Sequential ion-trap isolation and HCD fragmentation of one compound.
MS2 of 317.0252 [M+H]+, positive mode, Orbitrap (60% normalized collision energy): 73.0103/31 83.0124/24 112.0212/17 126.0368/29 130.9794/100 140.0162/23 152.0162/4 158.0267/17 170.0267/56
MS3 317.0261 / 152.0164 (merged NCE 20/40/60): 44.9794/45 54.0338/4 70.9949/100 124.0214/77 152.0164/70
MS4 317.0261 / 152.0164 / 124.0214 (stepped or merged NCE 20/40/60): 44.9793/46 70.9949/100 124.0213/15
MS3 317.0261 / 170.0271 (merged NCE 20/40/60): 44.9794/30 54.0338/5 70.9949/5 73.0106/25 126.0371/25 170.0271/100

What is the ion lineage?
C11H13N2O5S2+, minus C4H7NO4S gives C7H6NOS+, minus CO gives C6H6NS+
C11H13N2O5S2+, minus C4H5NO3S gives C7H8NO2S+
- Neutral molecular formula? C11H12N2O5S2
- Write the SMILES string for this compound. Cc1nc(CCNS(=O)(=O)c2ccoc2)sc1C(=O)O
